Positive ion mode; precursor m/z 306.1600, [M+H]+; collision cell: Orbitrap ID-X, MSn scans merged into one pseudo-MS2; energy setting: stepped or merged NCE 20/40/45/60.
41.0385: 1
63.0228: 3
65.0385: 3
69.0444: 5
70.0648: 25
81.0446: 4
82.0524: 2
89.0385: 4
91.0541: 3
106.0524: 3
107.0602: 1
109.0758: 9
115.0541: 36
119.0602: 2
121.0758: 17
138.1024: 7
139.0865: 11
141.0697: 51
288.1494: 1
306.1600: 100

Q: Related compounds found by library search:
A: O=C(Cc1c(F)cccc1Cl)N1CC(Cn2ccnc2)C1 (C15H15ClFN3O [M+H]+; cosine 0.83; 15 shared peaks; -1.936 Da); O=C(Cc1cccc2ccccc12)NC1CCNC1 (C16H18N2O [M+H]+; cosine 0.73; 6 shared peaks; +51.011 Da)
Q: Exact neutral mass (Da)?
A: 305.1528
Q: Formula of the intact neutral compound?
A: C19H19N3O
Q: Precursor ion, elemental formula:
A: C19H20N3O+
Q: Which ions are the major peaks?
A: 141.0697 C11H9+, 138.1024 C7H12N3+, 121.0758 C7H9N2+, 109.0758 C6H9N2+, 70.0648 C4H8N+
Q: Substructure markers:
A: 91.0541 = benzyl/tropylium
Q: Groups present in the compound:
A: amide, benzene ring, imidazole
Q: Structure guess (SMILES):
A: O=C(Cc1cccc2ccccc12)N1CC(Cn2ccnc2)C1
